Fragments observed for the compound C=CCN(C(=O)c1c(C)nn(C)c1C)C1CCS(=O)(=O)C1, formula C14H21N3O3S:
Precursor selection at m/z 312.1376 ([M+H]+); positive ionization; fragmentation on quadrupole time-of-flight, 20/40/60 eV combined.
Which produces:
312.1381 [20%] C14H22N3O3S+
202.0537 [11%] C8H12NO3S+
174.0590 [7%] C7H12NO2S+
151.1224 [2%]
137.0712 [100%] C7H9N2O+
111.0921 [2%] C6H11N2+
109.0768 [3%] C6H9N2+
CCS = 172.3
